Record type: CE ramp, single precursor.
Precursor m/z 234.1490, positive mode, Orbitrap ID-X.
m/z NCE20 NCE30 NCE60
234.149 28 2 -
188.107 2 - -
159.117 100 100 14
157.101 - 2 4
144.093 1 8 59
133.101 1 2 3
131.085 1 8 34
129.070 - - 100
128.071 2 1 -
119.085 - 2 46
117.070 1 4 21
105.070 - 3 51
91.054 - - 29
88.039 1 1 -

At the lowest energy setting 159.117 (C12H15+) is the base peak; at the highest, 129.070 (C10H9+) is.
{"adduct": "[M+H]+", "formula": "C14H19NO2", "smiles": "Cc1cccc(C2CCCN2CC(=O)O)c1C"}
